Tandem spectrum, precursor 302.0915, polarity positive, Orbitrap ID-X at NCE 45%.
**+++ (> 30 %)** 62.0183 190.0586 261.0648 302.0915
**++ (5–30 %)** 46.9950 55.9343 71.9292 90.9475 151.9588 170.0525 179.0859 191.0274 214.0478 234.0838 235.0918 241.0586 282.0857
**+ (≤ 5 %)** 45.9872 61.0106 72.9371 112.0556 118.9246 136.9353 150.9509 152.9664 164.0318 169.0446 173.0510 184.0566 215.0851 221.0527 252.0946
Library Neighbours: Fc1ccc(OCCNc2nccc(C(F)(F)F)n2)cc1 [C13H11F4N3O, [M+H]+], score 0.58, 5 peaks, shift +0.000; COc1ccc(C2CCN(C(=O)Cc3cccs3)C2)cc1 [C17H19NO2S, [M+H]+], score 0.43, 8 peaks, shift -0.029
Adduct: [M+H]+
Candidate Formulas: C13H12ClN7 (-0.2 ppm), C13H11F4N3O (+1.3 ppm), C11H21Cl2NO4 (-1.8 ppm), C10H21ClFN3S2 (-2.4 ppm), C12H22Cl2FNS (+2.7 ppm); 23 CHNOPSFCl formulas within 5 ppm
Formula: C13H11F4N3O
Fragments: 282.0857 C13H11F3N3O+, 252.0946 C12H12F2N3O+, 235.0918 C12H11F2N3+, 234.0838 C12H10F2N3+, 221.0527 C11H7F2N2O+
Smiles: Cc1nc(Nc2ccc(OC(F)F)cc2)cc(C(F)F)n1
